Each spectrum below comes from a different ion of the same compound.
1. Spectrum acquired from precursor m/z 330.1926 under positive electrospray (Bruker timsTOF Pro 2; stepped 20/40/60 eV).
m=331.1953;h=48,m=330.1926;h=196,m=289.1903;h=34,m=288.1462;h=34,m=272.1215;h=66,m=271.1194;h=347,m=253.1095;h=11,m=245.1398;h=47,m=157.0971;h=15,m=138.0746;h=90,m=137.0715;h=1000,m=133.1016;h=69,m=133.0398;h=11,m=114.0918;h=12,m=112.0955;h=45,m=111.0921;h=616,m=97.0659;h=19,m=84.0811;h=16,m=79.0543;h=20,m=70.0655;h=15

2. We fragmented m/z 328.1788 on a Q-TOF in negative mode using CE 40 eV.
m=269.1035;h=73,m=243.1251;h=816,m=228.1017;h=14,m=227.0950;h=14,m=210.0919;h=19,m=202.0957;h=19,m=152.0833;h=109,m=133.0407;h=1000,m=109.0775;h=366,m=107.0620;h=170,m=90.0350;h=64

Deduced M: 329.1853 from 330.1926 as [M+H]+, 329.1861 from 328.1788 as [M-H]-.
- From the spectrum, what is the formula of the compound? C17H23N5O2
- Propose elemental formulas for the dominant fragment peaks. from the [M+H]+ precursor, 288.1462 C14H18N5O2+, 271.1194 C14H15N4O2+, 245.1398 C13H17N4O+, 137.0715 C7H9N2O+, 111.0921 C6H11N2+
- Propose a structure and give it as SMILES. Cc1nn(C)c(C)c1C(=O)Nc1cccc(NC(=O)NC(C)C)c1
- Identify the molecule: 1,3,5-trimethyl-N-(3-{[(propan-2-yl)carbamoyl]amino}phenyl)-1H-pyrazole-4-carboxamide
